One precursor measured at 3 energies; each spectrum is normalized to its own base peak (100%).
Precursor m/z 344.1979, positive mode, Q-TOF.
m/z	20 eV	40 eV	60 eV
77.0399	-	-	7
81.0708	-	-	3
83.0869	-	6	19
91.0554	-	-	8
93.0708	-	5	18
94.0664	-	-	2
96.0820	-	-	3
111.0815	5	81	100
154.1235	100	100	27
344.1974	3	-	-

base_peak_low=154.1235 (C9H16NO+); base_peak_high=111.0815 (C7H11O+)
1. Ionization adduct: [M+H]+
2. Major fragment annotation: 154.1235 C9H16NO+; 111.0815 C7H11O+; 93.0708 C7H9+; 83.0869 C6H11+
3. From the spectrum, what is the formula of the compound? C19H25N3O3
4. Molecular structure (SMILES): COc1cc(-c2noc(CN3CCC4(CCCOC4)C3)n2)ccc1C
5. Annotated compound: 2-{[3-(3-methoxy-4-methylphenyl)-1,2,4-oxadiazol-5-yl]methyl}-7-oxa-2-azaspiro[4.5]decane
